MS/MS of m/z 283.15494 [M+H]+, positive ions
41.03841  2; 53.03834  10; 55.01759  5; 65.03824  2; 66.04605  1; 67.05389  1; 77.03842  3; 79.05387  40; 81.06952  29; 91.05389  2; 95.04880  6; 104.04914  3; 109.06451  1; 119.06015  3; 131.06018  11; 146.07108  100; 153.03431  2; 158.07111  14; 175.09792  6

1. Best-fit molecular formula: C16H18N4O
2. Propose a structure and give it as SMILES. O=C(NCc1nncn1-c1ccccc1)C1CC12CCC2
3. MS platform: Orbitrap ID-X
4. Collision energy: NCE 60%
